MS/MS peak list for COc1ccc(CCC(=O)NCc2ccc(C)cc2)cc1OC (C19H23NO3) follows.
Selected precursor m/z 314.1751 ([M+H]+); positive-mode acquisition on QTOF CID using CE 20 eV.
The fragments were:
+++ [> 30 %]: 105.0703 [C8H9+]
++ [5–30 %]: 151.0761 [C9H11O2+] / 193.0866 [C11H13O3+]
+ [≤ 5 %]: 122.0972 [C8H12N+] / 205.0867 [C12H13O3+] / 222.1124 [C12H16NO3+] / 314.1749 [C19H24NO3+]
CCS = 180.1
